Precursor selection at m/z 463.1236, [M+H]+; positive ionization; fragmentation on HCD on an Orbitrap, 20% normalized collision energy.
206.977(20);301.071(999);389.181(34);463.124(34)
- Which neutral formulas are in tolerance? C22H22O11 (+0.2 ppm), C16H23FN6O5S2 (+1.7 ppm), C27H24ClO3P (+2.5 ppm), C17H30ClF2N2O2PS2 (+4.4 ppm); 187 CHNOPSFCl formulas within 5 ppm
- Formula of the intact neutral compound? C22H22O11
- Peak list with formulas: 301.071 C16H13O6+
- Chemical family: Flavonoids
- From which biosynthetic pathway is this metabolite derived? Shikimates and Phenylpropanoids; Flavonoids; Flavones
- Candidate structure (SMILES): COc1ccc(-c2cc(=O)c3c(O)cc(OC4OC(CO)C(O)C(O)C4O)cc3o2)cc1O
- Natural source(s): Ferulopsis hystrix, Galium verum, Galium mollugo and others
